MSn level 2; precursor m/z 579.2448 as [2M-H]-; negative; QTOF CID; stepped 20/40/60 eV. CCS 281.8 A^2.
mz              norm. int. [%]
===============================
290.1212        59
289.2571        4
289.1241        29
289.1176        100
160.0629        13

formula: C15H18N2O4
fragments: 289.1176 C15H17N2O4-; 160.0629 C6H10NO4-
smiles: COC(C)C(=O)NC(Cc1c[nH]c2ccccc12)C(=O)O
